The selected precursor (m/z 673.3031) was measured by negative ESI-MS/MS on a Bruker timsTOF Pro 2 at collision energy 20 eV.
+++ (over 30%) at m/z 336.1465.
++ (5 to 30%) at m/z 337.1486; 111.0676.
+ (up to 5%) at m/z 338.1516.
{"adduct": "[2M-H]-", "formula": "C18H19N5O2", "name": "1-[(3-phenoxyphenyl)methyl]-3-[1-(1H-1,2,4-triazol-3-yl)ethyl]urea", "smiles": "CC(NC(=O)NCc1cccc(Oc2ccccc2)c1)c1nc[nH]n1"}
